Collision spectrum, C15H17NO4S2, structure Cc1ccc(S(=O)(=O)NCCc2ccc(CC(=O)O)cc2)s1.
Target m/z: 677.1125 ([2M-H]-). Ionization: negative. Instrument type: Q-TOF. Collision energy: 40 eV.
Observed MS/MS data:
198.0591;100 (C9H12NO2S-)
294.0626;51 (C14H16NO2S2-)
175.9843;6 (C5H6NO2S2-)
338.0533;4 (C15H16NO4S2-)
230.1013;3
94.9948;3 (C5H3S-)
CCS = 241.3
